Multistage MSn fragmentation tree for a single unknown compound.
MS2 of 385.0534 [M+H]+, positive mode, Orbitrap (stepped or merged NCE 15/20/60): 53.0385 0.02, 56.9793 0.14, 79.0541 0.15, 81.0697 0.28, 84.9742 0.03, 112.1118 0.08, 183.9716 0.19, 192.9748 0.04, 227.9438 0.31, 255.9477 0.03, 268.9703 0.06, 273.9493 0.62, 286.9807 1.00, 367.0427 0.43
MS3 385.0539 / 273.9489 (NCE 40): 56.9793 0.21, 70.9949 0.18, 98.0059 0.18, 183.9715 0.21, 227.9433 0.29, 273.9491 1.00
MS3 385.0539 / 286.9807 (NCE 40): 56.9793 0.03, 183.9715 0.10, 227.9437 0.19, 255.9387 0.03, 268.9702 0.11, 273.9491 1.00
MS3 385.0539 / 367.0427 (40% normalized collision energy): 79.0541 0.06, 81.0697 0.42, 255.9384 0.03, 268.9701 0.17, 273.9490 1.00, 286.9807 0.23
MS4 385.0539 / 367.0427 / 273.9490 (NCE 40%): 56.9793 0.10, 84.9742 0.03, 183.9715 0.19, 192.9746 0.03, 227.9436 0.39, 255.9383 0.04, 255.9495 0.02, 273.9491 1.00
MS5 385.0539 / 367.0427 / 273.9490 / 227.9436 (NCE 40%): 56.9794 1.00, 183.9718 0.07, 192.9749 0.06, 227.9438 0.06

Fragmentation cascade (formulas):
C17H19Cl2N2O2S+, minus C6H10O gives C11H9Cl2N2OS+
C17H19Cl2N2O2S+, minus H2O gives C17H17Cl2N2OS+
{"formula": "C17H18Cl2N2O2S", "smiles": "c1sc(-c2ccc(Cl)cc2Cl)nc1C(=O)N(C)CC1(O)CCCC1"}
